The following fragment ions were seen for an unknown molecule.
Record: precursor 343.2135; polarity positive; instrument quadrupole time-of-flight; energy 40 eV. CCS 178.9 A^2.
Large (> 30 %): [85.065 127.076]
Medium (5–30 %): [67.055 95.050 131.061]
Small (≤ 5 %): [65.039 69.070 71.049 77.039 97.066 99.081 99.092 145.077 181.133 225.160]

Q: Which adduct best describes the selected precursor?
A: [M+H]+
Q: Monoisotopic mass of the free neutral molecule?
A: 342.2056
Q: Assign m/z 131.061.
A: C8H7N2+
Q: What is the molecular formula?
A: C19H26N4O2
Q: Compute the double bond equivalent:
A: 9
Q: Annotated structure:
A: COCCC1(C(=O)N2CCN(Cc3nc4ccccc4[nH]3)CC2)CC1
